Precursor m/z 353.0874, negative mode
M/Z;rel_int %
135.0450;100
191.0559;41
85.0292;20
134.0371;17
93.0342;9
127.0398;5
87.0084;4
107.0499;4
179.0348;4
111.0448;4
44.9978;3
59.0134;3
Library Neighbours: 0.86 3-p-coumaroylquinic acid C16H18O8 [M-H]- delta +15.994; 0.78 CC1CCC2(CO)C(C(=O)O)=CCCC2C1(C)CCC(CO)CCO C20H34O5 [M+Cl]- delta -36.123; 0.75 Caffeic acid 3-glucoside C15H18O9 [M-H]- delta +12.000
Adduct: [M-H]-
Formula: C16H18O9
Fragments: 191.0559 C7H11O6-; 135.0450 C8H7O2-; 134.0371 C8H6O2-; 93.0342 C6H5O-; 85.0292 C4H5O2-
Diagnostic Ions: 191.0559 = quinate; 179.0348 = caffeate; 59.0134 = acetate or sugar cross-ring ion
Class: Organic oxygen compounds > Organooxygen compounds > Alcohols and polyols
Np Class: Shikimates and Phenylpropanoids; Phenylpropanoids (C6-C3)
Smiles: O=C(C=Cc1ccc(O)c(O)c1)OC1CC(O)(C(=O)O)CC(O)C1O
Instrument: Orbitrap ID-X
Collision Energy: 60% (normalized)
